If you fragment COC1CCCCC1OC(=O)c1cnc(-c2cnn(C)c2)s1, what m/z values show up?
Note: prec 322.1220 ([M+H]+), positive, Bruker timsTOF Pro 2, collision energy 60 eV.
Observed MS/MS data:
98.0065:83[C4H4NS+] 110.0063:28[C5H4NS+] 125.0172:83 141.9961:100[C5H4NO2S+] 153.9961:36[C6H4NO2S+] 168.0009:28 169.0070:59 210.0335:31[C8H8N3O2S+]
Ion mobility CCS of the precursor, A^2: 181.6
